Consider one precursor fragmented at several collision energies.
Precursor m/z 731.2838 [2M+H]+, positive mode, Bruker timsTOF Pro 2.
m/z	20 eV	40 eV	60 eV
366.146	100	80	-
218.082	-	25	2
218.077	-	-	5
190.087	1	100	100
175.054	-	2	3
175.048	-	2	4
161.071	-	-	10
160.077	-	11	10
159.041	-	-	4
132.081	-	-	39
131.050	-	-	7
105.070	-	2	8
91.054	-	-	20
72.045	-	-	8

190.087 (C11H12NO2+) becomes the base peak at high energy, while 366.146 (C20H20N3O4+) holds that role at low energy.
- Annotate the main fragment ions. 366.146 C20H20N3O4+, 190.087 C11H12NO2+, 160.077 C10H10NO+, 132.081 C9H10N+, 91.054 C7H7+
- Identify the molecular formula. C20H19N3O4
- Predicted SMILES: COc1cccc(-c2noc(C3OCC(=O)N(C)C3c3ccccc3)n2)c1
